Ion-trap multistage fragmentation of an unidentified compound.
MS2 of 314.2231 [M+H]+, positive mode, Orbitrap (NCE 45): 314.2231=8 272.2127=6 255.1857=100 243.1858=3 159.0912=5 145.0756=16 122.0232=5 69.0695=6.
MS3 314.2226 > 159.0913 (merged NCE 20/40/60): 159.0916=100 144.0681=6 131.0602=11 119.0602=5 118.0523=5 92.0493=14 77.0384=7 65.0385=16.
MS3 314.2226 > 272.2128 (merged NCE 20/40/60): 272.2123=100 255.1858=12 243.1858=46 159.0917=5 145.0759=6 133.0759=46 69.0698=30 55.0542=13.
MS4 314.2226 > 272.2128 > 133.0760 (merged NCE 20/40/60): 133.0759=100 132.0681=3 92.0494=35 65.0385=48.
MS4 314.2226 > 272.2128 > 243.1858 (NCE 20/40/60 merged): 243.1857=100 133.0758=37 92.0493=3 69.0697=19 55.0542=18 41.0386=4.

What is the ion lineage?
C19H28N3O+ -(C9H17NO)-> C10H11N2+
C19H28N3O+ -(C2H2O)-> C17H26N3+ -(C9H17N)-> C8H9N2+
C19H28N3O+ -(C2H2O)-> C17H26N3+ -(CH3N)-> C16H23N2+
Give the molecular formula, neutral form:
C19H27N3O
Please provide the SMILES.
CC(=O)NCCc1nc2ccccc2n1CCC1CCCCC1
